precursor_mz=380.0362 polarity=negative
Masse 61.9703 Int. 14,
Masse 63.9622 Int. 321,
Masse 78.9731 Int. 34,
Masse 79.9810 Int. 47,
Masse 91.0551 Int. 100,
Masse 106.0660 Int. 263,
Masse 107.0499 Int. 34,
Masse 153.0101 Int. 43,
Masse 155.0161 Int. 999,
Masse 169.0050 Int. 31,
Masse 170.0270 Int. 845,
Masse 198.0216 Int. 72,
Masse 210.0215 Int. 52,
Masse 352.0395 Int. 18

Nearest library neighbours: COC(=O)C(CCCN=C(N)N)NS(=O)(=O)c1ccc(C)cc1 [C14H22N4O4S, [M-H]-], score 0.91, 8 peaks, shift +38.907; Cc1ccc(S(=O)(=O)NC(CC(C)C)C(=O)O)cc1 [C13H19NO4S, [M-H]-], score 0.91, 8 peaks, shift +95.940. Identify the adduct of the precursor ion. [M-H]-. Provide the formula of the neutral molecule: C17H16ClNO5S. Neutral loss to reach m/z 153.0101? C14H8ClO. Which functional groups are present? ester, ketone, sulfonamide, benzene ring, aryl chloride. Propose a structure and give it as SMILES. Cc1ccc(S(=O)(=O)NCC(=O)OCC(=O)c2ccccc2Cl)cc1. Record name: 2-(2-chlorophenyl)-2-oxoethyl {[(4-methylphenyl)sulfonyl]amino}acetate. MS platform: Orbitrap ID-X. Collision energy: merged NCE 15/20/60.
